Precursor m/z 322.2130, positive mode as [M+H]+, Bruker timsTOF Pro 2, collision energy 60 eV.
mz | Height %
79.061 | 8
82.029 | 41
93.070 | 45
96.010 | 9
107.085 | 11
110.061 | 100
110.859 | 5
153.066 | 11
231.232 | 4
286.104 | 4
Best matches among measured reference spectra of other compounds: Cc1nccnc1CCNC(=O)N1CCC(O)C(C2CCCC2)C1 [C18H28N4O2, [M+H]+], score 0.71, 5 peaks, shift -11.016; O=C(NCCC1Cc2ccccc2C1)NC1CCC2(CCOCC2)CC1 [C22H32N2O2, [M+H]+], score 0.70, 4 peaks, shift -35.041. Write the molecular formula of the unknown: C17H27N3O3. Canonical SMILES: CCn1cc(CNC(=O)CCCC2CCCCC2)c(=O)[nH]c1=O.
